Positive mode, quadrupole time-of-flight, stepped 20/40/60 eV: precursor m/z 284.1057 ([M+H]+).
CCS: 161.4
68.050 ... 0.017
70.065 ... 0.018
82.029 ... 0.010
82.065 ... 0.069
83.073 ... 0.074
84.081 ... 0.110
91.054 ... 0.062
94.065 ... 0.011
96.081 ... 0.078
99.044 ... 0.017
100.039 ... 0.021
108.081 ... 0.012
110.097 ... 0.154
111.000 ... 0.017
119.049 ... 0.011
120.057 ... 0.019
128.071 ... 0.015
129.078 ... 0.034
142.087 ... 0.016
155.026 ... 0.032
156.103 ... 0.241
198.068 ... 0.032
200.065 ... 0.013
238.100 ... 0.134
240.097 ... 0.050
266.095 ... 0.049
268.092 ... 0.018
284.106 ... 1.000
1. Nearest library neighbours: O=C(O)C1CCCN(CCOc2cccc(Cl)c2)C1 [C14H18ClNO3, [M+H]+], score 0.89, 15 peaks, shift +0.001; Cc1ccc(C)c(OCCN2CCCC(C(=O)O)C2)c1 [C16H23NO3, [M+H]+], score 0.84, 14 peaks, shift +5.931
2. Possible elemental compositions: C12H17N3O3S (-2.3 ppm), C14H18ClNO3 (+3.2 ppm), C10H16F3N3OS (+6.4 ppm), C8H19ClN5O2P (+6.8 ppm), C8H16F2N5O2P (-9.0 ppm); 30 CHNOPSFCl formulas within 10 ppm
3. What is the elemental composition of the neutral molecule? C14H18ClNO3
4. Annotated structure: O=C(O)C1CCCN(CCOc2ccccc2Cl)C1
